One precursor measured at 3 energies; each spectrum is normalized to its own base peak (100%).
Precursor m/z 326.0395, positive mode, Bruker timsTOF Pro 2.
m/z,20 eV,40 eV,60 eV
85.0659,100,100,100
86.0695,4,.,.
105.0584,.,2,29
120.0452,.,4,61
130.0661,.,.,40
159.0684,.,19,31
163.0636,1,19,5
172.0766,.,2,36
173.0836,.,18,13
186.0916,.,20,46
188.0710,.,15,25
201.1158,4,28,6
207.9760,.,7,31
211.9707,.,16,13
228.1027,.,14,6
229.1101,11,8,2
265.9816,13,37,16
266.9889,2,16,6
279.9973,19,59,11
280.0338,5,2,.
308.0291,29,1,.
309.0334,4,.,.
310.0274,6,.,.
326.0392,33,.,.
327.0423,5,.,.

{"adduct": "[M+H]+", "fragments": "308.0291 C14H15BrNO2+; 279.9973 C12H11BrNO2+; 266.9889 C11H10BrNO2+; 265.9816 C11H9BrNO2+; 229.1101 C14H15NO2+; 228.1027 C14H14NO2+; 211.9707 C8H7BrNO+; 207.9760 C9H7BrN+", "formula": "C14H16BrNO3", "smiles": "CC1(C(=O)N2CCOc3cc(Br)ccc32)CCCO1"}
